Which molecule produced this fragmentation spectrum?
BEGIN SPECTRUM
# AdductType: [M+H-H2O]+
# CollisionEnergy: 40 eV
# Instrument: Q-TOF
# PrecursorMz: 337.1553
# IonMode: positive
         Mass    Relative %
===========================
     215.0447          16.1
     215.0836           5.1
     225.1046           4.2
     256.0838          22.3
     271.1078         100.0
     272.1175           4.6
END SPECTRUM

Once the [M+H-H2O]+ adduct is accounted for, M = 337.1553 + 17.0033 = 354.1586 Da.
Candidate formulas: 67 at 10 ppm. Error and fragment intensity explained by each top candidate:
C20H22N2O4 +1.8 ppm, 100%
C18H27O5P -2.9 ppm, 100%
C19H27ClO4 -3.4 ppm, 100%
On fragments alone C20H22N2O4 and C18H27O5P are a draw. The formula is C20H22N2O4 (+1.8 ppm, RDBE 11).
MS2 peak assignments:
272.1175 C15H16N2O3+, loss of C5H5
271.1078 C15H15N2O3+, loss of C5H6
256.0838 C14H12N2O3+, loss of C6H9
215.0447 C11H7N2O3+, loss of C9H14
Output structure CC(C)(C)c1nc2cc(NC(=O)C3C4C=CC(C4)C3C(=O)O)ccc2o1, formula C20H22N2O4.
